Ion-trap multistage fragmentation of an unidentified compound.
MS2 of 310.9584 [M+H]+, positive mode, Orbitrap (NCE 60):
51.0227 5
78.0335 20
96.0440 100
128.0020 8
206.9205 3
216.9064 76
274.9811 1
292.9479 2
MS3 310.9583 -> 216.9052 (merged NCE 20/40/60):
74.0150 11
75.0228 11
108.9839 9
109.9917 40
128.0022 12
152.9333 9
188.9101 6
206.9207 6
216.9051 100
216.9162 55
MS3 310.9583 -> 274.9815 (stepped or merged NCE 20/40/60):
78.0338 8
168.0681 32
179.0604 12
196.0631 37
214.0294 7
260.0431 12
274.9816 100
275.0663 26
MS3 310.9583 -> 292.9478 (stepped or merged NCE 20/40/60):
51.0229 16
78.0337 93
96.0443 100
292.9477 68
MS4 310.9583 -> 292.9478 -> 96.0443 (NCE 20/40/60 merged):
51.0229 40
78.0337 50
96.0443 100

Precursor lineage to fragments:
C12H9BrClN2O+ -(C5H6N2)-> C7H3BrClO+
C12H9BrClN2O+ -(ClH)-> C12H8BrN2O+
C12H9BrClN2O+ -(H2O)-> C12H7BrClN2+
- Elemental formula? C12H8BrClN2O
- Any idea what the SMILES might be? Clc1ccc(Br)cc1C(=O)Nc1ccccn1
